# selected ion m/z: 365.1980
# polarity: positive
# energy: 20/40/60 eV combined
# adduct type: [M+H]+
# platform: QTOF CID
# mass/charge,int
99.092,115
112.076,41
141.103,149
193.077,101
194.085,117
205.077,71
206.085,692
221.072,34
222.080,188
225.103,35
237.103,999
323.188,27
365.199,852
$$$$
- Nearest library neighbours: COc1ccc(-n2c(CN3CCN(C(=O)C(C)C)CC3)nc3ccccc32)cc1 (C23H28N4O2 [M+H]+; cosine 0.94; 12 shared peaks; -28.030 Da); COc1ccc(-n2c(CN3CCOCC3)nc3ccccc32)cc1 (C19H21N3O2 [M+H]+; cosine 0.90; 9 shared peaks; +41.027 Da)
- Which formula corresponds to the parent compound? C21H24N4O2
- Top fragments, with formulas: 237.103 C15H13N2O+, 222.080 C14H10N2O+, 206.085 C14H10N2+, 205.077 C14H9N2+, 194.085 C13H10N2+, 193.077 C13H9N2+, 141.103 C7H13N2O+, 99.092 C5H11N2+
- Compound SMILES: COc1ccc(-n2c(CN3CCN(C(C)=O)CC3)nc3ccccc32)cc1
